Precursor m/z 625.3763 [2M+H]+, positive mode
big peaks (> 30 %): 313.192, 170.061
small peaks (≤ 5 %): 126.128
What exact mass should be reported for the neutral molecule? 312.1838
Elemental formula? C19H24N2O2
Can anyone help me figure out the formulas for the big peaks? 313.192 C19H25N2O2+, 170.061 C11H8NO+
Candidate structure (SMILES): CC(C)C1(CO)CCN(C(=O)c2ccc(C3(C#N)CC3)cc2)C1
Instrument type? Bruker timsTOF Pro 2
Which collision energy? 20/40/60 eV combined
Collision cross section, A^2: 256.6
